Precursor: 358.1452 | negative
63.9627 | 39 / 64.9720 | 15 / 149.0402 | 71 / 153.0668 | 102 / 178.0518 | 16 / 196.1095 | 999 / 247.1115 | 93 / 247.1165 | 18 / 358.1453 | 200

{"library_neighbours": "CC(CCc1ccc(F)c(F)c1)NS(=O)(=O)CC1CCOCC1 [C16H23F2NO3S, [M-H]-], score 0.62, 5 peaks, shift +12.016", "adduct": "[M-H]-", "formula": "C15H25N3O5S", "fragments": "247.1115 C10H19N2O3S-; 196.1095 C9H14N3O2-; 153.0668 C7H9N2O2-; 63.9627 O2S-", "smiles": "O=C(NC1CC1)C(=O)N1CCN(S(=O)(=O)CC2CCCCO2)CC1", "instrument": "Bruker timsTOF Pro 2", "collision_energy": "20/40/60 eV combined", "ccs": "180.7"}
